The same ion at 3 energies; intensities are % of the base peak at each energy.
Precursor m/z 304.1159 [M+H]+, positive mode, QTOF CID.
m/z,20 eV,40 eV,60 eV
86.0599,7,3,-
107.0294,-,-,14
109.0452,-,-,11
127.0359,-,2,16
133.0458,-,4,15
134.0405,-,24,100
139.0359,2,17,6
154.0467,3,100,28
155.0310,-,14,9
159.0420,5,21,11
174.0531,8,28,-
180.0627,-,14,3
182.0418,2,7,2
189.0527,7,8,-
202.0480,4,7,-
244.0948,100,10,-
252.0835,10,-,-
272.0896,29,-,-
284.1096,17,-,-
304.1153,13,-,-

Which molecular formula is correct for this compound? C14H16F3NO3
Output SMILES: c1(C(OC)C(=O)NC2CC(O)C2)ccccc1C(F)(F)F
